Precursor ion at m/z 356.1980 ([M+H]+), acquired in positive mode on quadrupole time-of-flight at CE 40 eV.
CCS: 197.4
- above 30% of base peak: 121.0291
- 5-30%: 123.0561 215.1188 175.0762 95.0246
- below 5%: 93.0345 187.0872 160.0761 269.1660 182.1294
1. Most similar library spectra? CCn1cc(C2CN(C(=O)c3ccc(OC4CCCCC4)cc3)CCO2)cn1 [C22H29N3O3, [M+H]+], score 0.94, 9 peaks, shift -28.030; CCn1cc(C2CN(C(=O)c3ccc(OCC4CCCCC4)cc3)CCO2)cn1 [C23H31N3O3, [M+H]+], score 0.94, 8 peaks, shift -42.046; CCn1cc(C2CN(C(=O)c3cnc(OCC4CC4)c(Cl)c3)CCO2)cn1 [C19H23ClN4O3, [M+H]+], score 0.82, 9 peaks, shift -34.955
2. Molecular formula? C20H25N3O3
3. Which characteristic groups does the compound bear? amide, benzene ring, morpholine, pyrazole
4. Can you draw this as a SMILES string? CCn1cc(C2CN(C(=O)c3ccc(OCC4CC4)cc3)CCO2)cn1
